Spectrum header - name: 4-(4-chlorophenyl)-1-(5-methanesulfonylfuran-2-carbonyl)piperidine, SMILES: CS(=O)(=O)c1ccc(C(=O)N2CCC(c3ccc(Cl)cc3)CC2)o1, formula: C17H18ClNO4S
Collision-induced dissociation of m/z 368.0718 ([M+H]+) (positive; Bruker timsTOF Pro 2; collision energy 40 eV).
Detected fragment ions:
172.9910:999 111.0080:275 144.0936:70 82.0051:70 125.0157:51 151.0314:48 368.0712:48 143.0858:37 256.0650:37 202.0173:34 179.0628:30 129.0700:27
CCS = 193.4
